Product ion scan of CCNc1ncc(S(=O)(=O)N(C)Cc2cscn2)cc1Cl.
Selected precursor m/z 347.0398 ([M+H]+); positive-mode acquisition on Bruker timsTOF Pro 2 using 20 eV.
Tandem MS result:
mz = [98.007,204.984,205.011,239.028,240.036,347.040]
rel = [62,7,8,18,100,38]
